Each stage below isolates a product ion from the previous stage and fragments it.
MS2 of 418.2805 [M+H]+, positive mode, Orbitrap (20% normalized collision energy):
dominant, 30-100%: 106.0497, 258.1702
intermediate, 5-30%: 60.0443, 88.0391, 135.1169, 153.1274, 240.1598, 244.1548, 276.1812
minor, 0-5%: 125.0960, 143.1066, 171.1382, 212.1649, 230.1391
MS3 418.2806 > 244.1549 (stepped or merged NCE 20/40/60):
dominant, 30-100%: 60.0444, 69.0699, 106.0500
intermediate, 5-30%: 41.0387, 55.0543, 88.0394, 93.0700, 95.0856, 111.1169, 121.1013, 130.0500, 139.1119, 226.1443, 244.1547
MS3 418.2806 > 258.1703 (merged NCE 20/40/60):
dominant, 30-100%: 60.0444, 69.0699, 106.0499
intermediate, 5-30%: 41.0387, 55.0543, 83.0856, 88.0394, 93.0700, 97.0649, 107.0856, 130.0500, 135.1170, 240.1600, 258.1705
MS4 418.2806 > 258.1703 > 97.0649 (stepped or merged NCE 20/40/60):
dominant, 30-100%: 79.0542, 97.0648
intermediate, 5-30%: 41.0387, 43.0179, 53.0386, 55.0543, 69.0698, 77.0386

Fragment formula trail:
C21H40NO7+ -(C9H18O3)-> C12H22NO4+
C21H40NO7+ -(C8H16O3)-> C13H24NO4+ -(C7H15NO3)-> C6H9O+
- Molecular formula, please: C21H39NO7
- In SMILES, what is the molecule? CC(C)CCCCC(CC(=O)NC(CO)C(=O)O)OC(=O)CC(O)CCC(C)C
